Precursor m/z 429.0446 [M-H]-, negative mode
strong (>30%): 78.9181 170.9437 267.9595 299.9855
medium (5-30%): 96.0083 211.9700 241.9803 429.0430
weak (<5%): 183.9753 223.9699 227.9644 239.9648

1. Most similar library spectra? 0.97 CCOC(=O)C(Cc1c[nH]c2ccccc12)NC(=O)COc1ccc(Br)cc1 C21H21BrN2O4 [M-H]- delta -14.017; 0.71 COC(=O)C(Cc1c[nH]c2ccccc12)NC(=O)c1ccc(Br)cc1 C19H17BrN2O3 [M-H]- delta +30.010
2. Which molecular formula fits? C20H19BrN2O4
3. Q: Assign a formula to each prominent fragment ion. 267.9595 C10H7BrNO3-; 170.9437 C6H4BrO-; 78.9181 Br-
4. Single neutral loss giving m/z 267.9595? C10H11NO
5. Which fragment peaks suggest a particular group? 78.9181 = bromide
6. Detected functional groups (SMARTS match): ester; amide; methoxy; benzene ring; indole; aryl bromide
7. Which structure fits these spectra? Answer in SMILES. O(C)C(=O)C(Cc1c[nH]c2ccccc12)NC(=O)COc1ccc(Br)cc1
8. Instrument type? Orbitrap ID-X
9. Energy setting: stepped or merged NCE 15/20/60
